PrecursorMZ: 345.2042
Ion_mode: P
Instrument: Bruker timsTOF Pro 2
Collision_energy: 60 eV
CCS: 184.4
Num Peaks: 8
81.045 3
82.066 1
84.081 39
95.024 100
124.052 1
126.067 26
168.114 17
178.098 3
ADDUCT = [M+H]+
FORMULA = C17H24N6O2
FRAGMENTS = 168.114 C8H14N3O+, 126.067 C5H8N3O+, 95.024 C4H3N2O+, 84.081 C5H10N+
GROUPS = amide; piperidine; pyrazole
SMILES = CC(C)N(C)c1cnn(C2CCCN(C(=O)c3cc[nH]n3)C2)c(=O)c1
